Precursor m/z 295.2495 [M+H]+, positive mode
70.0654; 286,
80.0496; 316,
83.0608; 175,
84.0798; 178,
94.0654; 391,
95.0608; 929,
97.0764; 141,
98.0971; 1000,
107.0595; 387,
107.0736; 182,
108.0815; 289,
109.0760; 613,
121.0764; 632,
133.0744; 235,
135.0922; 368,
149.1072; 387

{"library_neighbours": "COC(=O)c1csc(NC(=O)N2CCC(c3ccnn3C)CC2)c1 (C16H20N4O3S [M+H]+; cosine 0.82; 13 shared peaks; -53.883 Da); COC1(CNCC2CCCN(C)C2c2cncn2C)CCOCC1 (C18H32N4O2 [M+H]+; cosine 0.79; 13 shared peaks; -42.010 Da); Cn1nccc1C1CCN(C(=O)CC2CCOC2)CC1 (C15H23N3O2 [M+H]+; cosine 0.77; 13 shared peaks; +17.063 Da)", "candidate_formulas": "C16H30N4O (+0.9 ppm), C13H31FN4O2 (-3.0 ppm), C9H27FN10 (+6.1 ppm)", "formula": "C16H30N4O", "precursor_ion": "C16H31N4O+", "smiles": "CCC(COC)NCC1CCCN(C)C1c1cncn1C", "name": "(1-methoxybutan-2-yl)({[(2R,3S)-1-methyl-2-(1-methyl-1H-imidazol-5-yl)piperidin-3-yl]methyl})amine", "instrument": "Bruker timsTOF Pro 2", "collision_energy": "60 eV", "ccs": "169.6"}
